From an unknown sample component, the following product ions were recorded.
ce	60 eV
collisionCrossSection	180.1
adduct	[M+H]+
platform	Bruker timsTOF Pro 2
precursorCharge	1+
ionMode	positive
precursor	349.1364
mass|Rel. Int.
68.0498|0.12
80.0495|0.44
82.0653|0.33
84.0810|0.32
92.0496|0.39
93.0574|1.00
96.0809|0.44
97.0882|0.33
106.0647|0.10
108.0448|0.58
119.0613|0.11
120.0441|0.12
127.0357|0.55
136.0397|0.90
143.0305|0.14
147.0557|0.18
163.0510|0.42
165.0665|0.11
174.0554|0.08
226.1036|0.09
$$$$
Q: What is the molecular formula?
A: C18H18F2N2O3
Q: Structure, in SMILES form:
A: C(c1ncccc1C(=O)O)N1CCC(Oc2ccc(F)cc2F)CC1
